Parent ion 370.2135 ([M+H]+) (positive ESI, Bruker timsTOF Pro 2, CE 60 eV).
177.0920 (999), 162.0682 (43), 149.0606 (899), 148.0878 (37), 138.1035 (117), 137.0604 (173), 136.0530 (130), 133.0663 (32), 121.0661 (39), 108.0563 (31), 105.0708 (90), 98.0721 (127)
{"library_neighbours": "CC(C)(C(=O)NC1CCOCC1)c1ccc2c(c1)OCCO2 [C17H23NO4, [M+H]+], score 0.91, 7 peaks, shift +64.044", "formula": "C21H27N3O3", "fragments": "177.0920 C11H13O2+; 149.0606 C9H9O2+; 148.0878 C8H10N3+; 138.1035 C7H12N3+; 137.0604 C8H9O2+; 121.0661 C8H9O+; 105.0708 C8H9+; 98.0721 C4H8N3+", "name": "N-[1-(1-cyclopropylethyl)-5-methyl-1H-pyrazol-3-yl]-2-(2,3-dihydro-1,4-benzodioxin-6-yl)-2-methylpropanamide", "smiles": "Cc1cc(NC(=O)C(C)(C)c2ccc3c(c2)OCCO3)nn1C(C)C1CC1"}
